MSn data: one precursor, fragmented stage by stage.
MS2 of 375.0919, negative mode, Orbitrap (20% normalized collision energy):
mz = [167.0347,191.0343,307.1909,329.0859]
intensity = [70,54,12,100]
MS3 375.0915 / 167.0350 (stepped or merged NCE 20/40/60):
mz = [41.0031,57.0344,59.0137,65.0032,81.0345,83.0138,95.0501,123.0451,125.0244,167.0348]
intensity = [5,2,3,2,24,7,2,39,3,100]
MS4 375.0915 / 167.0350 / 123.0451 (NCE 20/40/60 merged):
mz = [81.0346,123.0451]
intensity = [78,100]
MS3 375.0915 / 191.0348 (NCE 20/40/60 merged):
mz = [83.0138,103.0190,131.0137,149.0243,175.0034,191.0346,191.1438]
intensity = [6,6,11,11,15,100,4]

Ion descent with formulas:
C15H19O11-, minus C7H12O7 gives C8H7O4-, minus CO2 gives C7H7O2-
C15H19O11-, minus C5H12O7 gives C10H7O4-
{"adduct": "[M+HCOO]-", "formula": "C14H18O9", "name": "Phloracetophenone 4'-O-glucoside", "smiles": "CC(=O)c1c(O)cc(OC2OC(CO)C(O)C(O)C2O)cc1O", "reported_from": "Rhododendron ferrugineum, Bursera simaruba"}
